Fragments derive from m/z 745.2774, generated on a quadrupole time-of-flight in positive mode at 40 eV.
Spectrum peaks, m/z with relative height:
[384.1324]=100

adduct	[2M+Na]+
formula	C21H19N3O3
rdbe	14
